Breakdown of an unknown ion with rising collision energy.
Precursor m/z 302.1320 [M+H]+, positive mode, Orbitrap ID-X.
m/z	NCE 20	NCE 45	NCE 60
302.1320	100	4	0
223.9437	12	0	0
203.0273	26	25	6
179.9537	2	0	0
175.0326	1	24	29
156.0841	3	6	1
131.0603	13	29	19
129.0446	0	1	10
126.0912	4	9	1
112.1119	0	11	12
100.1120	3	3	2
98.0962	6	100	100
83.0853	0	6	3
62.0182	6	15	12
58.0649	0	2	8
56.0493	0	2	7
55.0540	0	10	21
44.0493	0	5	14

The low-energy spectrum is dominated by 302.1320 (C16H20N3OS+), the high-energy spectrum by 98.0962 (C6H12N+).
Question: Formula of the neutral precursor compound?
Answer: C16H19N3OS
Question: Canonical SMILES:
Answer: O=C(CSc1ncnc2ccccc12)N1CCCCCC1
